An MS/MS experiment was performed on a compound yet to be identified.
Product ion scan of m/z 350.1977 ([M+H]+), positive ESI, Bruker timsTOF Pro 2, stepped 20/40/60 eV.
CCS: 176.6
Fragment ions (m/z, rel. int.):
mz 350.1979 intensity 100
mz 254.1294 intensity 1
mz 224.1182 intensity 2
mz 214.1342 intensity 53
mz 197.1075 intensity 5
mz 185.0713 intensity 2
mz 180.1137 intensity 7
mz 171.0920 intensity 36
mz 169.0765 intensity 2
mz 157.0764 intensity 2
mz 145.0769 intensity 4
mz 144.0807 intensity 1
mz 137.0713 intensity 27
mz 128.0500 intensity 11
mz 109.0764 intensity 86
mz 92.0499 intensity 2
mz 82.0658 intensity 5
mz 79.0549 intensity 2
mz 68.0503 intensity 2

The [M+H]+ assignment implies a neutral mass of 350.1977 - 1.0073 = 349.1904 Da.
30 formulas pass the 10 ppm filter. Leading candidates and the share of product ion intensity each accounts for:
C20H23N5O +0.5 ppm, 98%
C17H24FN5O2 -2.8 ppm, 97%
C18H28N3O2P -4.3 ppm, 98%
C17H27N5OS -9.2 ppm, 97%
Equal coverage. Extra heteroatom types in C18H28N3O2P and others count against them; C20H23N5O stands (+0.5 ppm, RDBE 12).
How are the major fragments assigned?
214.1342 C13H16N3+, loss of C7H8N2O
180.1137 C9H14N3O+, loss of C11H10N2
171.0920 C11H11N2+, loss of C9H13N3O
137.0713 C7H9N2O+, loss of C13H15N3
128.0500 C9H6N+, loss of C11H18N4O
109.0764 C6H9N2+, loss of C14H15N3O
82.0658 C5H8N+, loss of C15H16N4O
The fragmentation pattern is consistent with Cc1cc(C)n(CC(=O)N2CCN(c3ccc4ccccc4n3)CC2)n1, formula C20H23N5O.
